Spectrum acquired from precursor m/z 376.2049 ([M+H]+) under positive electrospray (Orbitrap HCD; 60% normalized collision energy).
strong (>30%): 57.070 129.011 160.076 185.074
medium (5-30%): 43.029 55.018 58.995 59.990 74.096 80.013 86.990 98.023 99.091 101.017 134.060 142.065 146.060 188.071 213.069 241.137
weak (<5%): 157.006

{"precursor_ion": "C20H30N3O2S+", "fragments": "185.074 C8H13N2OS+, 160.076 C10H10NO+, 99.091 C5H11N2+, 86.990 C3H3OS+, 57.070 C4H9+", "diagnostic_ions": "57.070 = butyl cation", "formula": "C20H29N3O2S", "groups": "amide; lactam; thioether; benzene ring", "smiles": "CCCCN=C1SC(CC(=O)Nc2cccc(C)c2)C(=O)N1CCCC", "name": "2-[3-butyl-2-(butylimino)-4-oxo-1,3-thiazolidin-5-yl]-N-(3-methylphenyl)acetamide"}
